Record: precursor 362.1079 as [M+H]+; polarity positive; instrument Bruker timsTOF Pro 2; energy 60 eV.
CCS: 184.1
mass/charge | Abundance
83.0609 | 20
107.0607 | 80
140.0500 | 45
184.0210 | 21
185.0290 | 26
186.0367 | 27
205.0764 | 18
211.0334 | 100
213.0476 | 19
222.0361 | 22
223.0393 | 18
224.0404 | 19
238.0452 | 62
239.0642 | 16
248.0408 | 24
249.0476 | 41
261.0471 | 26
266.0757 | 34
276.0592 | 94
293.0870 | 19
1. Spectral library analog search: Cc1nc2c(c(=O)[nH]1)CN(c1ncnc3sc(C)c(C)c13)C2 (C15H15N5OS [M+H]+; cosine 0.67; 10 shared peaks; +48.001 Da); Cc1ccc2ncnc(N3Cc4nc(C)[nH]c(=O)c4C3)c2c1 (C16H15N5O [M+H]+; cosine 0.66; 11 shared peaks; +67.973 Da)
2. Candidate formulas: C13H14F3N5O4 (+2.3 ppm), C19H15N5OS (+2.5 ppm), C13H15ClF3N7 (-6.5 ppm), C8H12F5N9O2 (-7.7 ppm); 96 CHNOPSFCl formulas within 10 ppm
3. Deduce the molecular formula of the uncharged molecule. C19H15N5OS
4. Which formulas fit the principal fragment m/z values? 239.0642 C14H11N2S+; 224.0404 C13H8N2S+; 213.0476 C12H9N2S+; 211.0334 C12H7N2S+; 107.0607 C6H7N2+; 83.0609 C4H7N2+
5. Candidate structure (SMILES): c1cccc(-c2csc3ncnc(N4Cc5nc(C)nc(O)c5C4)c23)c1
